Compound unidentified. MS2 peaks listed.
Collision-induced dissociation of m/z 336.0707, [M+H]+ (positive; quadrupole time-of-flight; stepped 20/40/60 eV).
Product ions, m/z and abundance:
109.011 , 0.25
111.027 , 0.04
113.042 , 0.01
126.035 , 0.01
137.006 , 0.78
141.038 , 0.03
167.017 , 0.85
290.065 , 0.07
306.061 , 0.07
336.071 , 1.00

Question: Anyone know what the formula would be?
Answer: C16H14FNO4S
Question: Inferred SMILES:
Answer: s1c(C(=O)Nc2ccc(CC(=O)O)c(F)c2)cc2c1CCOC2
